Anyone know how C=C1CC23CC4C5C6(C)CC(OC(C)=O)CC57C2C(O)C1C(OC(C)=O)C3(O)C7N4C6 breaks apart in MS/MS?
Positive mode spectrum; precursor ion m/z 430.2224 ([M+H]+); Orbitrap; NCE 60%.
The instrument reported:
93.070(16.2)
105.070(30.3)
121.101(14.2)
144.080(80.9)
264.174(100.0)
282.185(19.1)
292.170(98.7)
310.180(70.8)
324.196(26.5)
352.190(17.5)
370.201(29.0)
430.222(19.5)
